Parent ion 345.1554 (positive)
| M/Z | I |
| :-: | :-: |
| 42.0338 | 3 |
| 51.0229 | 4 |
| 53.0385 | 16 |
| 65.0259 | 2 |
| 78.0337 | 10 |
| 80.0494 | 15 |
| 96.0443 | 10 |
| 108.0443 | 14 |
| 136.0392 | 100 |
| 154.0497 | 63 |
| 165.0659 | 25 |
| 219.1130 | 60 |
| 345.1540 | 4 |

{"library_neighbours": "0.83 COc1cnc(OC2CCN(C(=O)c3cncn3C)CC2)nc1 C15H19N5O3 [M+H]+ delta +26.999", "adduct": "[M+H]+", "formula": "C17H20N4O4", "precursor_ion": "C17H21N4O4+", "fragments": "219.1130 C12H15N2O2+, 165.0659 C8H9N2O2+, 136.0392 C7H6NO2+", "smiles": "COc1nccnc1OC1CCCN(C(=O)c2cccn(C)c2=O)C1", "instrument": "Orbitrap ID-X, MSn scans merged into one pseudo-MS2", "collision_energy": "NCE 15/20/40/60 merged"}
